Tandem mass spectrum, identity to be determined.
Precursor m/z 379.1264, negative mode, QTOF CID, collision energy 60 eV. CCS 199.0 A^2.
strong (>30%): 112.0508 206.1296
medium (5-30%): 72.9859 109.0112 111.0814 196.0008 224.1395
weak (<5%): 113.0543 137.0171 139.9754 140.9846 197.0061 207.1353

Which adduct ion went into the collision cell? [M-H]-
Anyone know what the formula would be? C17H24N4O2S2
In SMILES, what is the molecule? Cc1ccsc1-c1nsc(NC(=O)N(C)CC2(O)CCCCCC2)n1
